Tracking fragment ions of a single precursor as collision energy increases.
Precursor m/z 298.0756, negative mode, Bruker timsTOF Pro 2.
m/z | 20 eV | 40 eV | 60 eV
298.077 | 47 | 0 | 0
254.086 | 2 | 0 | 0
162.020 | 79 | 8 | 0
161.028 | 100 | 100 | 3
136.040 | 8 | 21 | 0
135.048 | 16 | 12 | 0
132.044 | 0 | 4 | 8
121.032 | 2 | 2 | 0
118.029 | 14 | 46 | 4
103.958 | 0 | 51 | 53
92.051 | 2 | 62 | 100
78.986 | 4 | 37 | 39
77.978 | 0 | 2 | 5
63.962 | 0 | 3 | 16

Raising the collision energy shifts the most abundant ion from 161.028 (C6H9O3S-) to 92.051 (C6H6N-).
Adduct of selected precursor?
[M-H]-
Major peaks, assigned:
162.020 C8H4NO3-; 161.028 C6H9O3S-; 136.040 C7H6NO2-; 135.048 C5H11O2S-; 118.029 C7H4NO-; 103.958 C2O3S-; 92.051 C6H6N-; 78.986 CH3O2S-
Proposed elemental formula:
C13H17NO5S
Top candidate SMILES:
C(C)(C)(C)S(=O)(=O)CC(=O)Nc1cccc(C(=O)O)c1
